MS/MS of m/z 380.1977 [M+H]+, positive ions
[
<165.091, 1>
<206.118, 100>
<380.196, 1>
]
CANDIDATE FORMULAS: C22H25N3O3 (+2.2 ppm), C12H26ClF4N7 (+7.9 ppm), C19H26F5NO (-8.0 ppm), C15H30N3O6P (+8.4 ppm); 58 CHNOPSFCl formulas within 10 ppm
FORMULA: C22H25N3O3
FRAGMENTS: 206.118 C12H16NO2+
SMILES: COc1ccc2c(c1)OCCN(C(C)c1nnc(-c3ccc(C)c(C)c3)o1)C2
NAME: 4-{1-[5-(3,4-dimethylphenyl)-1,3,4-oxadiazol-2-yl]ethyl}-8-methoxy-2,3,4,5-tetrahydro-1,4-benzoxazepine
INSTRUMENT: Bruker timsTOF Pro 2
COLLISION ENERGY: 20 eV
CCS: 195.2
